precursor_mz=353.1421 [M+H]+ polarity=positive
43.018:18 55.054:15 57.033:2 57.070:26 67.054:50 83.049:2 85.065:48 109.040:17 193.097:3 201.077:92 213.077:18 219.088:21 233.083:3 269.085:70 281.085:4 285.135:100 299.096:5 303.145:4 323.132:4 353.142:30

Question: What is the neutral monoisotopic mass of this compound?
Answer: 352.1347
Question: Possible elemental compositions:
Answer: C16H18F2N4O3 (+0.4 ppm), C13H23Cl2FN6 (+0.8 ppm), C11H24N6O3S2 (-0.9 ppm), C13H24F4O4S (+4.8 ppm); 41 CHNOPSFCl formulas within 5 ppm
Question: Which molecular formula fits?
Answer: C16H18F2N4O3
Question: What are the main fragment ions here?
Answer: 285.135 C15H17N4O2+, 269.085 C11H11F2N4O2+, 201.077 C10H9N4O+, 85.065 C5H9O+, 67.054 C5H7+
Question: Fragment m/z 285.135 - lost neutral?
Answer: CH2F2O
Question: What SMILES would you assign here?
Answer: N(C(=O)c1cnn(C2CCOCC2)c1C)c1ccc(OC(F)F)nc1
Question: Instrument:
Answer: Orbitrap ID-X
Question: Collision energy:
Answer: NCE 30%
